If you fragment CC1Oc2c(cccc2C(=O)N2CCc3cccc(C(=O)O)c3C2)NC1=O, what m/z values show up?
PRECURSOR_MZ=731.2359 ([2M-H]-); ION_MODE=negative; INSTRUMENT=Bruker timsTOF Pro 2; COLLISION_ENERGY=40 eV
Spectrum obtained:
+++, >30%: 365.1139 [C20H17N2O5-]
++, 5-30%: 321.1239 [C19H17N2O3-]
+, <5%: 160.0406 [C9H6NO2-]
Collision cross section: 254.3
